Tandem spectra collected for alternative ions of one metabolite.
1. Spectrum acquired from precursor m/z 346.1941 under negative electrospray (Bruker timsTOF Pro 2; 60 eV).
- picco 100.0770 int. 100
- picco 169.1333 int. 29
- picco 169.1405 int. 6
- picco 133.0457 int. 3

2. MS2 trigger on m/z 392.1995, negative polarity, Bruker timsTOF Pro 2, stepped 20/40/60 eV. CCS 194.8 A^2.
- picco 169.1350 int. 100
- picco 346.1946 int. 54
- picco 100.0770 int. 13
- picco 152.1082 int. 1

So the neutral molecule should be 347.2014 from 346.1941 as [M-H]-, 347.2013 from 392.1995 as [M+HCOO]-.
Question: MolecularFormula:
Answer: C19H26FN3O2
Question: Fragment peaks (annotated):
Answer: from the [M+HCOO]- precursor, 346.1946 C19H25FN3O2-; 169.1350 C9H17N2O-; 100.0770 C5H10NO-
Question: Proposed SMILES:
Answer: CCCNC(=O)C1CCCN(C(=O)NC2CCc3cc(F)ccc32)C1
